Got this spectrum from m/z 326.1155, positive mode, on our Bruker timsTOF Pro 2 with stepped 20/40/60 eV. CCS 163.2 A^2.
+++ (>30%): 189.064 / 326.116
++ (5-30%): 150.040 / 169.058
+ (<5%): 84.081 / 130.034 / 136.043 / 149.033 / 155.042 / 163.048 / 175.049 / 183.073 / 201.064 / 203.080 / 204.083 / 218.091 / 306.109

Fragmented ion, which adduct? [M+H]+. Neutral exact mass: 325.1072. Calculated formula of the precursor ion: C12H19F3N3O2S+. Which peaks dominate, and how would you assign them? 189.064 C8H8F3N2+; 175.049 C7H6F3N2+; 169.058 C8H7F2N2+; 84.081 C5H10N+. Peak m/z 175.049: C7H6F3N2+. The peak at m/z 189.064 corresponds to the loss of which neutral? C4H11NO2S. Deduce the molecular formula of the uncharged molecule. C12H18F3N3O2S. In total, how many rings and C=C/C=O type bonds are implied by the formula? 4. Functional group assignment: sulfonamide, imidazole, trifluoromethyl. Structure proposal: CCS(=O)(=O)N(C)CC1CCc2nc(C(F)(F)F)cn2C1.
